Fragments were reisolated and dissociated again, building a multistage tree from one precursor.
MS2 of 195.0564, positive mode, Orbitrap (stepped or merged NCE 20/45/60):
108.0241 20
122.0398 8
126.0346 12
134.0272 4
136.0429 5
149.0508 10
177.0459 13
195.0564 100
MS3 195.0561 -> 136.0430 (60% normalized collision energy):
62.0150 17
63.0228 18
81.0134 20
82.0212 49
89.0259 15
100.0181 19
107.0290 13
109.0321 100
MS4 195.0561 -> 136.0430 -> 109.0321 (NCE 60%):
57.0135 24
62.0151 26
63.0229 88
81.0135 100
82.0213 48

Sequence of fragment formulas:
C9H8FN2O2+ -(C2H3O2)-> C7H5FN2+ -(CHN)-> C6H4FN+
- Fragmented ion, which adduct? [M+H]+
- So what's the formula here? C9H7FN2O2
- What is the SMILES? Cn1ncc2ccc(F)c(C(=O)O)c21
- Substance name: 6-fluoro-1-methyl-1H-indazole-7-carboxylic acid
